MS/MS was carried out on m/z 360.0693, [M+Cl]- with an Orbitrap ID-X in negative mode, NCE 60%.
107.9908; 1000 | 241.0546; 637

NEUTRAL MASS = 325.0997
FORMULA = C16H15N5OS
SMILES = O=C(CNc1nc(-c2ccccn2)nc2sccc12)NC1CC1
